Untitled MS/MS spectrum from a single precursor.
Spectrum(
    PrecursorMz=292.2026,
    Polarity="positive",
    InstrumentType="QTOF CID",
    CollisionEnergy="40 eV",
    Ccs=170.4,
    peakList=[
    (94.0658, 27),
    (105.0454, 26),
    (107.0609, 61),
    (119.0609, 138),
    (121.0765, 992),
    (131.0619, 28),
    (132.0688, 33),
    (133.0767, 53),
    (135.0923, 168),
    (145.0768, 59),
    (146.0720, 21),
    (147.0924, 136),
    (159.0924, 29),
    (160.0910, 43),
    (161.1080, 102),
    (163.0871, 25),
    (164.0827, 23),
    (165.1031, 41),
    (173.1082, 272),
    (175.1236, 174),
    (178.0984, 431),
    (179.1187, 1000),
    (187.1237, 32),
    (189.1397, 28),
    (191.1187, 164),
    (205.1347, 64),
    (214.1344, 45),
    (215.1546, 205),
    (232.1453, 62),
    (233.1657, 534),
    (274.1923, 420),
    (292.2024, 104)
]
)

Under [M+H]+, neutral M equals 292.2026 - 1.0073 = 291.1953 Da.
Accurate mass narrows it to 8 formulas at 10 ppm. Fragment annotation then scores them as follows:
C9H25N9S -0.1 ppm, 1%
C13H26FN3O3 -1.7 ppm, 1%
C16H25N3O2 +2.2 ppm, 98%
C11H26ClN7 +5.2 ppm, 43%
C9H22FN9O +7.5 ppm, 51%
Top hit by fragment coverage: C16H25N3O2 [+2.2 ppm, RDBE 6]
Proposed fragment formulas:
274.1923 C16H24N3O+, loss of water (H2O)
233.1657 C14H21N2O+, loss of C2H5NO
215.1546 C14H19N2+, loss of C2H7NO2
191.1187 C11H15N2O+, loss of C5H11NO
178.0984 C9H12N3O+, loss of C7H14O
175.1236 C11H15N2+, loss of C5H11NO2
173.1082 C11H13N2+, loss of C5H13NO2
135.0923 C8H11N2+, loss of C8H15NO2
121.0765 C7H9N2+, loss of C9H17NO2
What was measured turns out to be CCCOC1CCCN(c2ccnc(C(=O)NC)c2)CC1, i.e. C16H25N3O2.
